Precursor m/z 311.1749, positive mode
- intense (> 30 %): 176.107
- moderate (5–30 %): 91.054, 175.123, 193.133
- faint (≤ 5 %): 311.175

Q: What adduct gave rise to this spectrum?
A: [M+H]+
Q: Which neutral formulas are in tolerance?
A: C14H23ClN6 (+1.1 ppm), C19H22N2O2 (-1.6 ppm), C14H25F3N2S (-4.6 ppm); 13 CHNOPSFCl formulas within 5 ppm
Q: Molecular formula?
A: C19H22N2O2
Q: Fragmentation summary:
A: 193.133 C11H17N2O+, 176.107 C11H14NO+, 175.123 C11H15N2+, 91.054 C7H7+
Q: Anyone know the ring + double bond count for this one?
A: 10
Q: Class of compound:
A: Benzene and substituted derivatives
Q: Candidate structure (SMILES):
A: O=C(Cc1ccccc1)NCCCNC(=O)Cc1ccccc1
Q: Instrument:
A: Orbitrap ID-X
Q: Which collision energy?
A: 30% (normalized)
